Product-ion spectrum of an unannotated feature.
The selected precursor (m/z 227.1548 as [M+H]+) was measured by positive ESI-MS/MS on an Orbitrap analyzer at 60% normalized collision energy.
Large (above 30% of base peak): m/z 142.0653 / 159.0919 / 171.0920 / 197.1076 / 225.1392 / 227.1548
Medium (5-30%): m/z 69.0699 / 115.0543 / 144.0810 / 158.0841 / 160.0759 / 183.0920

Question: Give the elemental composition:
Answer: C15H18N2
Question: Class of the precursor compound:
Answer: Aminoquinolines and derivatives
Question: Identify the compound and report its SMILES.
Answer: Cc1cc(N2CCCCC2)nc2ccccc12
